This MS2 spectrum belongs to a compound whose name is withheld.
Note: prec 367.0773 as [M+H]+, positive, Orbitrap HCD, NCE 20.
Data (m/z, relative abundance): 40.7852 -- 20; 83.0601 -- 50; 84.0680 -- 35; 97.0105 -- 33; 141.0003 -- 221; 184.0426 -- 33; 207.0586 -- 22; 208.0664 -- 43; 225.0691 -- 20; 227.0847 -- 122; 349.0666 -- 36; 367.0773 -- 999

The [M+H]+ assignment implies a neutral mass of 367.0773 - 1.0073 = 366.0700 Da.
Accurate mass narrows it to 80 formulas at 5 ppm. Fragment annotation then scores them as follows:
C11H19ClN6O2S2 +0.2 ppm, 97%
C10H19N6O3PS2 +0.7 ppm, 97%
C13H16F2N2O6S +0.8 ppm, 97%
C15H20ClFO5S -1.0 ppm, 78%
C16H18N2O4S2 -2.1 ppm, 97%
Tied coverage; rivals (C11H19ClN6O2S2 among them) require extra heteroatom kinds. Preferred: C16H18N2O4S2, -2.1 ppm, RDBE 9.
Breaking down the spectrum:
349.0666 C16H17N2O3S2+, loss of water (H2O)
227.0847 C10H15N2O2S+, loss of C6H4O2S
208.0664 C10H12N2OS+, loss of C6H7O3S
184.0426 C8H10NO2S+, loss of C8H9NO2S
141.0003 C6H5O2S+, loss of C10H14N2O2S
84.0680 C4H8N2+, loss of C12H11O4S2
83.0601 C4H7N2+, loss of C12H12O4S2
Likely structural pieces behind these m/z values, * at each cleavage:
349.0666 *C(=O)c1sccc1CN1CCN(S(=O)(=O)c2ccccc2)CC1
208.0664 *C(=O)c1sccc1CN1CCN(*)CC1
84.0680 *N1CCN(*)CC1
83.0601 *N1CCN(*)CC1
Our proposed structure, O=C(O)c1sccc1CN1CCN(S(=O)(=O)c2ccccc2)CC1, matches the formula C16H18N2O4S2.
